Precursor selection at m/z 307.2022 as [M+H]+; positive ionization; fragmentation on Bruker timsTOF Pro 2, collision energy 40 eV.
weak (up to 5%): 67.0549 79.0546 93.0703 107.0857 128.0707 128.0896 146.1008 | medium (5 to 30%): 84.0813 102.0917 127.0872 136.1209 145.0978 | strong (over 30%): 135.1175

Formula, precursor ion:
C17H27N2O3+
Annotate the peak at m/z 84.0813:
C5H10N+
Q: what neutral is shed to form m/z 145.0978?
C11H14O
Neutral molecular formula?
C17H26N2O3
Which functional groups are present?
ester, urea, pyrrolidine
Compound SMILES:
C1C2CC3CC1CC(C2)C3C(=O)OCC1CCCN1C(N)=O
